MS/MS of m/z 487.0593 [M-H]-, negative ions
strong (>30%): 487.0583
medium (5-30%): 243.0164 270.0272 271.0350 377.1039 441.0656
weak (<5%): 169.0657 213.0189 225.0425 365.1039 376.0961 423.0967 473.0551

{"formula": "C25H16N2O7S", "groups": "phenol; aniline nitrogen; nitro; sulfonamide; benzene ring", "smiles": "O=c1c2cc([N+](=O)[O-])ccc2oc2cc(NS(=O)(=O)c3ccc(-c4ccccc4)cc3)cc(O)c12", "name": "PGAM1-IN-2", "instrument": "Orbitrap ID-X", "collision_energy": "NCE 20/60 merged"}
